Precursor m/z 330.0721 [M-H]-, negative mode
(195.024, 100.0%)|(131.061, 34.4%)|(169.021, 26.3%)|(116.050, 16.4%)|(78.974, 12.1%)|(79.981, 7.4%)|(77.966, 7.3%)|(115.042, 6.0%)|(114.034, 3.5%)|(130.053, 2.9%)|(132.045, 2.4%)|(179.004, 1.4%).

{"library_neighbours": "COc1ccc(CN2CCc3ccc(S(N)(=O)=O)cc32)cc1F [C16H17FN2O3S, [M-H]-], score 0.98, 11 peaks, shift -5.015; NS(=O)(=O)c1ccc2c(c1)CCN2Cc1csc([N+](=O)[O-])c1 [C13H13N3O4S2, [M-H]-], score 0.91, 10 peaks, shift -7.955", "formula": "C16H14FN3O2S", "smiles": "N#Cc1cc(F)ccc1CN1CCc2ccc(S(N)(=O)=O)cc21", "name": "1-[(2-cyano-4-fluorophenyl)methyl]-2,3-dihydro-1H-indole-6-sulfonamide", "instrument": "Bruker timsTOF Pro 2", "collision_energy": "60 eV", "ccs": "177.3"}
